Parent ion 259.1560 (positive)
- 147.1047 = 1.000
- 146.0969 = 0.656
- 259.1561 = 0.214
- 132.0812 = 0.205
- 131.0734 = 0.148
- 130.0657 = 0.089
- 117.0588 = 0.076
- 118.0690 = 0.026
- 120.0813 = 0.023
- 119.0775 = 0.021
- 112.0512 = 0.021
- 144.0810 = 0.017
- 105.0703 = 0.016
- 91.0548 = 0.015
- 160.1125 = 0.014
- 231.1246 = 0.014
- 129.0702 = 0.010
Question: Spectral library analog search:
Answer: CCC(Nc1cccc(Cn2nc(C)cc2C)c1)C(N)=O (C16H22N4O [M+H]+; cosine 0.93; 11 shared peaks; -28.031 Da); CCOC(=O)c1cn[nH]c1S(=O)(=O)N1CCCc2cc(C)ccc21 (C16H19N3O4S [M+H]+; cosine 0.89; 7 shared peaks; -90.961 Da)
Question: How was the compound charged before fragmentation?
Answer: [M+H]+
Question: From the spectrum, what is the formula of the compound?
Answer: C14H18N4O
Question: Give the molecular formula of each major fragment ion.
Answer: 147.1047 C10H13N+; 146.0969 C10H12N+; 132.0812 C9H10N+; 131.0734 C9H9N+; 130.0657 C9H8N+; 117.0588 C8H7N+
Question: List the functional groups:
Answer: aniline nitrogen; benzene ring
Question: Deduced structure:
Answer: Cc1ccc2c(c1)CCCN2Cc1nn(C)c(=O)[nH]1
Question: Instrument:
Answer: Bruker timsTOF Pro 2
Question: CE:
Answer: stepped 20/40/60 eV
Question: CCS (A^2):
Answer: 161.7
